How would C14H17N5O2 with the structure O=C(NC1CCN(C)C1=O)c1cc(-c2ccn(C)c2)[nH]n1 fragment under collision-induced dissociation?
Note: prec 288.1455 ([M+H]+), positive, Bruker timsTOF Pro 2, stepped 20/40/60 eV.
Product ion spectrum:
70.066:3[C4H8N+] 78.034:2[C5H4N+] 81.058:3[C5H7N+] 91.055:9 92.050:6 94.066:7 98.061:36[C5H8NO+] 117.058:14 118.066:48 119.061:39 173.083:12[C9H9N4+] 174.067:100[C9H8N3O+] 199.098:5[C11H11N4+] 242.140:31[C13H16N5+] 270.135:44[C14H16N5O+] 288.146:24[C14H18N5O2+]
Collision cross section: 169.4
